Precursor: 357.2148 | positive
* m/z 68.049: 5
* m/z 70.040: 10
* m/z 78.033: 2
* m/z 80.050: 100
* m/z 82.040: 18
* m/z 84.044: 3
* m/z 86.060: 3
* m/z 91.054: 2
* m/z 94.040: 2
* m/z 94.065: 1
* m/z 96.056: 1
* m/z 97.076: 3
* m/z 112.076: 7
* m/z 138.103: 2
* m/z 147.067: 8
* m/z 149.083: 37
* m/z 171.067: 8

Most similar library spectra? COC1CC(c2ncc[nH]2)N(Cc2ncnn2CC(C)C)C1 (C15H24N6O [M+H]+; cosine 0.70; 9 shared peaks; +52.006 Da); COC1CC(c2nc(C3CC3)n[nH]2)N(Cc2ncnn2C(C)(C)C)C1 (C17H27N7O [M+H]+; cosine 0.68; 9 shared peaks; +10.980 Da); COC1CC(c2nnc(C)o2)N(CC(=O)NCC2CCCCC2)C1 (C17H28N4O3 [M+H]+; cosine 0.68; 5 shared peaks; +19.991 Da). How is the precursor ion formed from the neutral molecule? [M+H]+. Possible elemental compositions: C17H24N8O (+0.6 ppm), C19H30F2N2S (-6.3 ppm), C13H30ClFN6O2 (-7.7 ppm); 39 CHNOPSFCl formulas within 10 ppm. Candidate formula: C17H24N8O. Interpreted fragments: 171.067 C9H7N4+, 149.083 C7H9N4+, 147.067 C7H7N4+, 112.076 C6H10NO+, 82.040 C3H4N3+, 80.050 C5H6N+, 70.040 C2H4N3+, 68.049 C4H6N+. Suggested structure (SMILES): COC1CC(c2nnc3cnccn23)N(Cc2ncnn2CC(C)C)C1. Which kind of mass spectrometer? Bruker timsTOF Pro 2. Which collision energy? 60 eV. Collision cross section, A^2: 187.9.
